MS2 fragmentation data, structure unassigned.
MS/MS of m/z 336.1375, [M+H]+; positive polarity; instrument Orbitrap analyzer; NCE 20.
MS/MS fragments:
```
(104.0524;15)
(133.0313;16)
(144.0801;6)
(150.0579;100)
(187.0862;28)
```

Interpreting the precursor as [M+H]+ gives M = 336.1375 - 1.0073, i.e. 335.1302 Da.
At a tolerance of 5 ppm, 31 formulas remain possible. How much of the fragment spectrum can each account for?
C16H21N3O3S -0.4 ppm, 100%
C14H15F2N7O -1.2 ppm, 91%
C8H23ClFN7O2S -1.3 ppm, 96%
C10H22N7O2PS +2.7 ppm, 100%
C9H18FN9O2S +4.2 ppm, 100%
Result: C16H21N3O3S (-0.4 ppm, RDBE 8). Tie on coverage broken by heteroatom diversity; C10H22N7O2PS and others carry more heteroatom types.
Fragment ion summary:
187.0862 C11H11N2O+, loss of C5H11NO2S
150.0579 C5H12NO2S+, loss of C11H10N2O
144.0801 C10H10N+, loss of C6H12N2O3S
133.0313 C5H9O2S+, loss of C11H13N3O
104.0524 C4H10NS+, loss of C12H12N2O3
Structural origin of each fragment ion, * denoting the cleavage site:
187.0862 *C(=O)NCCc1c[nH]c2ccccc12
150.0579 *NC(CCSC)C(=O)O
144.0801 *CCc1c[nH]c2ccccc12
133.0313 *C(CCSC)C(=O)O
Note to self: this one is CSCCC(NC(=O)NCCc1c[nH]c2ccccc12)C(=O)O, C16H21N3O3S.
Chemotaxonomic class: Organic acids and derivatives > Carboxylic acids and derivatives
